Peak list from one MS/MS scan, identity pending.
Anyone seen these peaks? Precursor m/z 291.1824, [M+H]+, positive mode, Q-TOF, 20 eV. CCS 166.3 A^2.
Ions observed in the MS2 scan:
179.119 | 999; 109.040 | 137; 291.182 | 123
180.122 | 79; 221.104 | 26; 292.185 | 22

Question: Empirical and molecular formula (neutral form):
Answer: C15H22N4O2
Question: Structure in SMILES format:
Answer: CCC(CC)n1nc(C(=O)N(C)Cc2ccon2)cc1C
Question: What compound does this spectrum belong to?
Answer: N,5-dimethyl-N-[(1,2-oxazol-3-yl)methyl]-1-(pentan-3-yl)-1H-pyrazole-3-carboxamide
